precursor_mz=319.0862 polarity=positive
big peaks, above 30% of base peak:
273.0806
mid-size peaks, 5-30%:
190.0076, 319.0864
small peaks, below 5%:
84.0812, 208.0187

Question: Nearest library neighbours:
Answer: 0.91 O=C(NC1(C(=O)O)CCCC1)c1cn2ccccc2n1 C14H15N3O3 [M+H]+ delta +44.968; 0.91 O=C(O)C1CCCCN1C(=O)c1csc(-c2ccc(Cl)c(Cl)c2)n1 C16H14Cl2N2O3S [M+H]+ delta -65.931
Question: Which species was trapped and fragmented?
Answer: [M+H]+
Question: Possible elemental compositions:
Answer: C14H20ClO4P (+0.5 ppm), C14H14N4O3S (+0.8 ppm), C12H19N2O4PS (-4.4 ppm), C10H14N4O8 (-7.0 ppm); 74 CHNOPSFCl formulas within 10 ppm
Question: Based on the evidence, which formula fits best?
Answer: C14H14N4O3S
Question: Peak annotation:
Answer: 273.0806 C13H13N4OS+; 190.0076 C8H4N3OS+
Question: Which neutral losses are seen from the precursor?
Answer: CH2O2 (formic acid (or H2O + CO)) to 273.0806
Question: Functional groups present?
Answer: carboxylic acid; amide; piperidine; thiazole; pyrimidine
Question: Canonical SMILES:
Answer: O=C(O)C1CCCCN1C(=O)c1csc(-c2ncccn2)n1
Question: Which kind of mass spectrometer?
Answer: Bruker timsTOF Pro 2
Question: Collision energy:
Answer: 20 eV
Question: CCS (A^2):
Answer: 170.3
